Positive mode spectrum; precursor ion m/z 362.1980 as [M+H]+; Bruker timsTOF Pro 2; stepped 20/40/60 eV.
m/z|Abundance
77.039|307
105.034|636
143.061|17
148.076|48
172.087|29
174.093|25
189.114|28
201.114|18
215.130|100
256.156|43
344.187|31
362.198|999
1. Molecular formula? C21H23N5O
2. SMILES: CN(C)c1nc(N2CCN(C(=O)c3ccccc3)CC2)nc2ccccc12
3. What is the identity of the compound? 2-(4-benzoylpiperazin-1-yl)-N,N-dimethylquinazolin-4-amine
